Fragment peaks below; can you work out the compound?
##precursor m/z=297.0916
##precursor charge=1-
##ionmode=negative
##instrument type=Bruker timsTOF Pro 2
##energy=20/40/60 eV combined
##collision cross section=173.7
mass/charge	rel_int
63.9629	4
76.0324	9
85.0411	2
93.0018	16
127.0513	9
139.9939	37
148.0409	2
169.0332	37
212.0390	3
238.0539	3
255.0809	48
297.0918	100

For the [M-H]- case the neutral comes to 297.0916 + 1.0073 = 298.0989 Da.
Got 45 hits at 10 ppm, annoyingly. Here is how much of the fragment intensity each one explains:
C11H12F2N6O2 -0.3 ppm, 76%
C13H18N2O4S +0.5 ppm, 100%
C8H19ClN6O2S +3.4 ppm, 99%
Fragments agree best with C13H18N2O4S, which has 6 rings plus double bonds and a +0.5 ppm error.
MS2 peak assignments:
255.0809 C11H15N2O3S-, loss of ketene (C2H2O)
169.0332 C8H9O2S-, loss of C5H8N2O2
139.9939 C6H4O2S-, loss of C7H13N2O2
127.0513 C5H7N2O2-, loss of C8H10O2S
93.0018 C2H5O2S-, loss of C11H12N2O2
76.0324 C6H4-, loss of C7H13N2O4S
63.9629 O2S-, loss of C13H17N2O2
Fragments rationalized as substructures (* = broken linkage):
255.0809 *NCCNC(=O)c1ccc(S(=O)(=O)CC)cc1
169.0332 *c1ccc(S(=O)(=O)CC)cc1
139.9939 *c1ccc(S(*)(=O)=O)cc1
127.0513 *C(=O)NCCNC(C)=O
Name: N-(2-{[4-(ethanesulfonyl)phenyl]formamido}ethyl)acetamide; Formula: C13H18N2O4S; SMILES: CCS(=O)(=O)c1ccc(C(=O)NCCNC(C)=O)cc1
